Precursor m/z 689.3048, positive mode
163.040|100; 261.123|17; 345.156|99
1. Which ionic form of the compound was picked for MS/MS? [2M+H]+
2. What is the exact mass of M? 344.1485
3. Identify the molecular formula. C17H20N4O4
4. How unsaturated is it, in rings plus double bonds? 10
5. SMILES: c12cc(C(=O)N3CCN(Cc4noc(C)n4)CC3)ccc1OCCO2
6. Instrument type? Bruker timsTOF Pro 2
7. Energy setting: 20/40/60 eV combined
8. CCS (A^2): 268.3
